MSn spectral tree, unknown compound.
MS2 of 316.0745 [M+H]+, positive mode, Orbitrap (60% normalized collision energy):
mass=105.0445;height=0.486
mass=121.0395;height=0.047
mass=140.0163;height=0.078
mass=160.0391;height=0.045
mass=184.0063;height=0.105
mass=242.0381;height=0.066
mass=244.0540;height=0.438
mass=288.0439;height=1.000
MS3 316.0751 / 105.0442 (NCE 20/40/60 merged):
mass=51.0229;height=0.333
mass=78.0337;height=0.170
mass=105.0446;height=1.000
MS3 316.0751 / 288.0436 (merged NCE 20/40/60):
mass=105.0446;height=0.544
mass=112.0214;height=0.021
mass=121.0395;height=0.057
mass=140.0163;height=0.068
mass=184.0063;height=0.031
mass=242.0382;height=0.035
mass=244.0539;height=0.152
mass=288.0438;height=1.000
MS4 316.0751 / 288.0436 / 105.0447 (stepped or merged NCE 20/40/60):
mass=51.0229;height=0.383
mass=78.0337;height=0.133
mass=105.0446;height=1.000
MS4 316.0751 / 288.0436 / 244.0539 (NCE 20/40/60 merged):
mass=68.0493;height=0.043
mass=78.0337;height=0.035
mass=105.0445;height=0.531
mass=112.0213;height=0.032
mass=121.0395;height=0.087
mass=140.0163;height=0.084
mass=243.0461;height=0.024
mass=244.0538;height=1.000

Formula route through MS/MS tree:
C15H14N3O3S+, minus C2H4 gives C13H10N3O3S+, minus CO2 gives C12H10N3OS+
formula: C15H13N3O3S
smiles: c1cnccc1-c1nc2sc(C(=O)OCC)c(C)c2c(=O)[nH]1
